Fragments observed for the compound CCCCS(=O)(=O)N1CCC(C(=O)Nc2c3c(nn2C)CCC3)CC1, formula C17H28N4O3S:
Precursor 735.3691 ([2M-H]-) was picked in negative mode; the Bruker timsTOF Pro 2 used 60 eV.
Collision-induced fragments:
Weak [<5%]: 79.9817 [H2NO2S-], 121.0325 [C4H9O2S-]
Medium [5-30%]: 136.0434 [C4H10NO2S-], 136.0889 [C7H10N3-]
Strong [>30%]: 247.1564 [C13H19N4O-]
